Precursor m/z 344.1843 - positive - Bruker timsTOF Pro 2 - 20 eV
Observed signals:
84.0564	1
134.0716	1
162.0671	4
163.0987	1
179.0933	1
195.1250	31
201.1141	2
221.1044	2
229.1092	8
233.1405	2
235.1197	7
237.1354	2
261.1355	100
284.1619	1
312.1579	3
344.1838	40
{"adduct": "[M+H]+", "formula": "C16H21N7O2", "smiles": "C1C(OC)CN(Cc2cc(-c3cnn(C)c3)no2)C1c1nc(C)n[nH]1"}
